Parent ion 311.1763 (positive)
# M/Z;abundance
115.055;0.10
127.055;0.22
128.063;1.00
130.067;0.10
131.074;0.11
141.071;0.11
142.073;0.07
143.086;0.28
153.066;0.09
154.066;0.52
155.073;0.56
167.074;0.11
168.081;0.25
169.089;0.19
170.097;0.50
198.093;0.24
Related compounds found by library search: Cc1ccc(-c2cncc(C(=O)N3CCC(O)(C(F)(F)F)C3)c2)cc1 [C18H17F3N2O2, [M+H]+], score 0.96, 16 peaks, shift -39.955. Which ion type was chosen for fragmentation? [M+H]+. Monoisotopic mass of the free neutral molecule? 310.1681. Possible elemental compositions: C19H22N2O2 (+2.9 ppm), C11H26N4O4S (+5.0 ppm), C16H23F5 (-9.6 ppm); 25 CHNOPSFCl formulas within 10 ppm. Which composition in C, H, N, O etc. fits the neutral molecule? C19H22N2O2. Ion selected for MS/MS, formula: C19H23N2O2+. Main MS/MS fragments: 170.097 C12H12N+, 155.073 C11H9N+, 154.066 C11H8N+. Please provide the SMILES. Cc1ccc(-c2cncc(C(=O)N3CCC(C)(O)CC3)c2)cc1. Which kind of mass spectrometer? Bruker timsTOF Pro 2. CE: 60 eV. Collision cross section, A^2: 185.5.
